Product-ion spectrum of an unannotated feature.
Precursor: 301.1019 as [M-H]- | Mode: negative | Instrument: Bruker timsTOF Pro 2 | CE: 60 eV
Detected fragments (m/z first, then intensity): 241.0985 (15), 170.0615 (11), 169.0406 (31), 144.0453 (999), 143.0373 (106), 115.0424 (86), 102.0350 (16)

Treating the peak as [M-H]- leaves a neutral of 301.1019 + 1.0073 = 302.1092 Da.
Elemental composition C16H18N2O2S (+0.9 ppm, RDBE 9), picked from 49 formulas within 10 ppm.
Fragment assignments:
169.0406 C10H5N2O-, loss of C6H12OS
144.0453 C9H6NO-, loss of C7H11NOS
143.0373 C9H5NO-, loss of C7H12NOS
115.0424 C8H5N-, loss of C8H12NO2S
Substructure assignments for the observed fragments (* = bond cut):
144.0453 *c1c[nH]c2ccccc2c1=O
143.0373 *c1c[nH]c2ccccc2c1=O
The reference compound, CC1(C)CN(C(=O)c2c[nH]c3ccccc3c2=O)CCS1, has the formula C16H18N2O2S.
